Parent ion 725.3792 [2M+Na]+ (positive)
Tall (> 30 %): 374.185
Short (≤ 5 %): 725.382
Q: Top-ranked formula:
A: C21H25N3O2
Q: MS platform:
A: Bruker timsTOF Pro 2
Q: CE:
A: 20 eV
Q: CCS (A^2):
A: 282.6
